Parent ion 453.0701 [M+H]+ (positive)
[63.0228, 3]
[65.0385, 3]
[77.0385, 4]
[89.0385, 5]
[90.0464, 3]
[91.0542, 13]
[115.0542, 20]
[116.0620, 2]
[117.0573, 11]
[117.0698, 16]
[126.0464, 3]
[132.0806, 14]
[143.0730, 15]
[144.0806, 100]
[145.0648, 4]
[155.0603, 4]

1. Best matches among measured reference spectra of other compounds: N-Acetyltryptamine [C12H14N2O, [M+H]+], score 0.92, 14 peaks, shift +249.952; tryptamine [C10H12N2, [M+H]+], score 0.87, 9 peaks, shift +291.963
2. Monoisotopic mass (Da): 452.0631
3. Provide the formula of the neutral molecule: C20H21ClN2O4S2
4. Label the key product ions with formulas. 144.0806 C10H10N+, 143.0730 C10H9N+, 132.0806 C9H10N+, 117.0573 C8H7N+, 115.0542 C9H7+, 77.0385 C6H5+
5. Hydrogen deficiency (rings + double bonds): 11
6. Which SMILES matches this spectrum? O=S1(=O)CC(NCCc2c[nH]c3ccccc23)C(S(=O)(=O)c2ccc(Cl)cc2)C1
7. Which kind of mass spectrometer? Orbitrap ID-X, MSn scans merged into one pseudo-MS2
8. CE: stepped or merged NCE 20/30/40/60
